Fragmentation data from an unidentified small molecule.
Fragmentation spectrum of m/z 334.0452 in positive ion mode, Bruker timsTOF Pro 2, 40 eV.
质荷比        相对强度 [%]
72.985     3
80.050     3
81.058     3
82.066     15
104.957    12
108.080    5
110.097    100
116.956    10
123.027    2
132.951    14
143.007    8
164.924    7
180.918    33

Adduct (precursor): [M+NH4]+
Elemental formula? C12H13ClN2O2S2
List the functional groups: nitrile, sulfonamide, thiophene, aryl chloride
Resolved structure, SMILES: N#CC1(N(C2CC2)S(=O)(=O)c2ccc(Cl)s2)CCC1
